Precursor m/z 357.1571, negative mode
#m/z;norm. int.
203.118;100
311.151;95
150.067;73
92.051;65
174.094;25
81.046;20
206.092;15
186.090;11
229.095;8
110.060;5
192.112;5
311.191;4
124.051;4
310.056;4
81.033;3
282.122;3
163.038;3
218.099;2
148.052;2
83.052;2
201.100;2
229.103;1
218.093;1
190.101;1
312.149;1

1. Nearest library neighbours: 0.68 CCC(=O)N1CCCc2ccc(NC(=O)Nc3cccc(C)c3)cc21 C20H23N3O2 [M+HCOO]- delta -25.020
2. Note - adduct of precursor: [M+HCOO]-
3. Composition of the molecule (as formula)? C17H20N4O2
4. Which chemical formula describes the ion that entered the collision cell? C18H21N4O4-
5. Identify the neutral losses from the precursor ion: CH2O2 (formic acid from the adduct) to 311.151
6. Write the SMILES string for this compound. Cn1cc(C(=O)N2CCCC(C(=O)Nc3ccccc3)C2)cn1
7. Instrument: Bruker timsTOF Pro 2
8. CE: 40 eV
9. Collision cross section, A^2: 185.7
